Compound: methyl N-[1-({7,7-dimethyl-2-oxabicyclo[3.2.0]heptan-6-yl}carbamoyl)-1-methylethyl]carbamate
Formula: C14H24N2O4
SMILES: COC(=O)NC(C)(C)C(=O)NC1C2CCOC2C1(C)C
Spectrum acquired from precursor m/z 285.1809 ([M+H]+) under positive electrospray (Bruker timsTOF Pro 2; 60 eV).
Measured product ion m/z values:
high [30-100%] | 72.0805 [C4H10N+]	84.0444 [C4H6NO+]	116.0709 [C5H10NO2+]
mid [5-30%] | 69.0693 [C5H9+]	70.0646 [C4H8N+]	73.0647 [C4H9O+]	77.0382 [C6H5+]	79.0543 [C6H7+]	83.0480 [C5H7O+]	91.0543 [C7H7+]	96.0809 [C6H10N+]	110.0956 [C7H12N+]	125.0966 [C8H13O+]
low [0-5%] | 67.0539 [C5H7+]	81.0692 [C6H9+]	93.0698 [C7H9+]	95.0854 [C7H11+]	97.0637 [C6H9O+]	107.0856 [C8H11+]
Collision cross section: 163.8
